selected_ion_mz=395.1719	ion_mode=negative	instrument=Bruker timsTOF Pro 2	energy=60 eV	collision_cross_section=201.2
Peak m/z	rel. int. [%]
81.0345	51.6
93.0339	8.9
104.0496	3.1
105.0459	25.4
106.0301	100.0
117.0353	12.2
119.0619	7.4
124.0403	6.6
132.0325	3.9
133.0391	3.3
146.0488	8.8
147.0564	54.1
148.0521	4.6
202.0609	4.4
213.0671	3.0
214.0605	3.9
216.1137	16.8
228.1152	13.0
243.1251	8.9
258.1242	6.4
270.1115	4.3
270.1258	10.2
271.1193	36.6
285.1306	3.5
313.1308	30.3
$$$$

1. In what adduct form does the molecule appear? [M-H]-
2. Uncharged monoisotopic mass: 396.1798
3. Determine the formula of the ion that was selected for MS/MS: C21H23N4O4-
4. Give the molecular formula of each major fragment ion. 313.1308 C16H17N4O3-; 271.1193 C14H15N4O2-; 228.1152 C13H14N3O-; 216.1137 C12H14N3O-; 147.0564 C8H7N2O-; 106.0301 C6H4NO-; 105.0459 C6H5N2-; 81.0345 C5H5O-
5. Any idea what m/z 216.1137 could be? C12H14N3O-
6. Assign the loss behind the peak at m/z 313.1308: C5H6O
7. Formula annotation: C21H24N4O4
8. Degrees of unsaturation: 12
9. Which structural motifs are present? amide, piperidine, furan, pyrazole
10. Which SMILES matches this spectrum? Cc1ccc(C(=O)NCC2CCN(C(=O)c3cc(-c4ccc(C)o4)n[nH]3)CC2)o1
